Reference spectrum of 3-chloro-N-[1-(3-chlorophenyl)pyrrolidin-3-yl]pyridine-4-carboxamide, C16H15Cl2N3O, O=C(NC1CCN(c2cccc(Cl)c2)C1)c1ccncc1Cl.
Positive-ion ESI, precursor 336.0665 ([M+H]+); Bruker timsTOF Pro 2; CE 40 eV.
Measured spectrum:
111.000:11[C6H4Cl+] 111.996:18[C5H3ClN+] 114.011:8[C5H5ClN+] 117.058:8[C8H7N+] 130.066:8[C9H8N+] 138.011:37[C7H5ClN+] 139.990:62[C6H3ClNO+] 140.027:17[C7H7ClN+] 144.081:8[C10H10N+] 145.089:16[C10H11N+] 152.026:8[C8H7ClN+] 178.043:19[C10H9ClN+] 180.058:100[C10H11ClN+]
CCS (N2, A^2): 178.3
